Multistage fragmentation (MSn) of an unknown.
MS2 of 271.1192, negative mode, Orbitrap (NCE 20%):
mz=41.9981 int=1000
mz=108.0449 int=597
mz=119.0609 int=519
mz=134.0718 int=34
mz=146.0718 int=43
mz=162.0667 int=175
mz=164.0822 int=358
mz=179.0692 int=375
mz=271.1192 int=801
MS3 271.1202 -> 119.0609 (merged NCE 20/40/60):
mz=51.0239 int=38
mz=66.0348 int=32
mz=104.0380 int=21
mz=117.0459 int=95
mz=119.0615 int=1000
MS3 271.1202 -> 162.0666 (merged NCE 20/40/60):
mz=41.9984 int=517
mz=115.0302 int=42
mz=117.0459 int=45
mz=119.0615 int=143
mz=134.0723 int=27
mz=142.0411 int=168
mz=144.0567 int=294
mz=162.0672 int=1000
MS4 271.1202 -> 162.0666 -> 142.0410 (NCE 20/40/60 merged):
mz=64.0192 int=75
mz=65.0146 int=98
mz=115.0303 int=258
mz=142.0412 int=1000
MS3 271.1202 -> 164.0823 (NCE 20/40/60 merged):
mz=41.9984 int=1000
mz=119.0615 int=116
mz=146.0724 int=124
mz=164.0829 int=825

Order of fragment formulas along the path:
C14H15N4O2- -(C7H8N2O2)-> C7H7N2-
C14H15N4O2- -(C6H7NO)-> C8H8N3O- -(H4O)-> C8H4N3-
C14H15N4O2- -(C6H5NO)-> C8H10N3O-
Which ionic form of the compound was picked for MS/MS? [M-H]-. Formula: C14H16N4O2. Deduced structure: N(OCc1cccnc1)C(=O)C1CCCc2cn[nH]c21.
